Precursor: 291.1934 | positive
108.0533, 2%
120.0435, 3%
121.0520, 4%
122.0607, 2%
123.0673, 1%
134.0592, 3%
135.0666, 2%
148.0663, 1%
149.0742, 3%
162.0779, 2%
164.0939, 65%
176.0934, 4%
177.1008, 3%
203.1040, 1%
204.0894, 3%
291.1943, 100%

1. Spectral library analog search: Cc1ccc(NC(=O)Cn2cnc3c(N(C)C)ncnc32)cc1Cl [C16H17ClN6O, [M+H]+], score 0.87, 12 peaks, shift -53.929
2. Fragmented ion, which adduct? [M+H]+
3. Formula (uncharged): C14H22N6O
4. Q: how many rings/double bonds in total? 7
5. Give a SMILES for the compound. CN(C)c1ncnc2c1ncn2CC(=O)NCC(C)(C)C
6. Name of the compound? 2-[6-(dimethylamino)-9H-purin-9-yl]-N-(2,2-dimethylpropyl)acetamide
7. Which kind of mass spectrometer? Bruker timsTOF Pro 2
8. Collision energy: 20/40/60 eV combined
9. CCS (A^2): 175.1
